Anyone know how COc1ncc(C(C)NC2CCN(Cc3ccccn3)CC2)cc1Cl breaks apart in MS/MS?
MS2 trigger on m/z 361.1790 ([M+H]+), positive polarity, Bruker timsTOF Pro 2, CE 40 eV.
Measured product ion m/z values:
170.0371,999 (C8H9ClNO+);175.1236,154 (C11H15N2+);135.0680,95;121.0763,93 (C7H9N2+);142.0420,85 (C7H9ClN+);155.0134,51;107.0729,47 (C7H9N+);101.0157,36;106.0656,33 (C7H8N+);134.0602,24 (C8H8NO+).
